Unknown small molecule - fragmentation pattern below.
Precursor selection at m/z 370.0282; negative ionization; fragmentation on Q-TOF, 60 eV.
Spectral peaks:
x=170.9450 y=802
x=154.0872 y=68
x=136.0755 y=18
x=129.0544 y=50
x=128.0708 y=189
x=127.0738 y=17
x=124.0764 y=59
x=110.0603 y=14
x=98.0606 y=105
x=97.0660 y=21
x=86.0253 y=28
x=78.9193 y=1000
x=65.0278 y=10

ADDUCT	[M-H]-
FORMULA	C15H18BrNO5
NAME	2-(4-bromophenoxy)-3-[(oxan-4-yl)formamido]propanoic acid
SMILES	O=C(NCC(Oc1ccc(Br)cc1)C(=O)O)C1CCOCC1
